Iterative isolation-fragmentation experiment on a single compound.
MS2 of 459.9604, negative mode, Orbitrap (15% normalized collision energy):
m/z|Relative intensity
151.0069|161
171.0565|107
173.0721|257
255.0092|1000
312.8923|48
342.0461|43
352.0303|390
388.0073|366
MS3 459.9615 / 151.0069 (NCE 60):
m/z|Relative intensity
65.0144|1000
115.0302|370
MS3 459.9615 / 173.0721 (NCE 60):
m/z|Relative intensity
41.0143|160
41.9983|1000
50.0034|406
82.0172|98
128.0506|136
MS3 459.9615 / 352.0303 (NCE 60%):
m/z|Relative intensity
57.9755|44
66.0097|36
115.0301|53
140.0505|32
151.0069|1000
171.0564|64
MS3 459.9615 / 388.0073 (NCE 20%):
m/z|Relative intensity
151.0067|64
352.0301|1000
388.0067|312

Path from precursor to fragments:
C18H14Cl4N3OS-, minus C8H5Cl4NS gives C10H9N2O-
C18H14Cl4N3OS-, minus Cl3H3 gives C18H11ClN3OS-
C18H14Cl4N3OS-, minus Cl2H2 gives C18H12Cl2N3OS-
Which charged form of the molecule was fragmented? [M-H]-
Formula: C18H15Cl4N3OS
Classification: Cinnamic acid amides
Structure, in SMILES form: O=C(C=Cc1ccccc1)NC(NC(=S)Nc1ccc(Cl)cc1)C(Cl)(Cl)Cl
